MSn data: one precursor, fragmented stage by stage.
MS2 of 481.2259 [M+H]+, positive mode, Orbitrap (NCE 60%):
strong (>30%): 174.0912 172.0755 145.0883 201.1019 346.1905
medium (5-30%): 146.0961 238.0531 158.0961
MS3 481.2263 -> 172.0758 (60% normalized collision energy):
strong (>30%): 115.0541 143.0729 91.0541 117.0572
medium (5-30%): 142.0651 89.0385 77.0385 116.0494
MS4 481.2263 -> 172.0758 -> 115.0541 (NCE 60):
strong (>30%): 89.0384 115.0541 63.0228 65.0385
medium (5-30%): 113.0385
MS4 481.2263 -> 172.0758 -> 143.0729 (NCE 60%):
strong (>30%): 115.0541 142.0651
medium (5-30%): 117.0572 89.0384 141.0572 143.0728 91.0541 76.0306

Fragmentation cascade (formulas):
C26H33N4O3S+ -(C15H23N3O2S)-> C11H10NO+ -(C2H3NO)-> C9H7+
C26H33N4O3S+ -(C15H23N3O2S)-> C11H10NO+ -(CHO)-> C10H9N+
Question: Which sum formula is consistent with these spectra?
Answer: C26H32N4O3S
Question: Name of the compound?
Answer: N-[2-(5-METHYL-1H-INDOL-3-YL)ETHYL]-4-(PYRROLIDIN-1-YL)-3-(PYRROLIDINE-1-SULFONYL)BENZAMIDE
Question: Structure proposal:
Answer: c12ccc(C)cc1c(CCNC(=O)c1ccc(N3CCCC3)c(S(=O)(=O)N3CCCC3)c1)c[nH]2
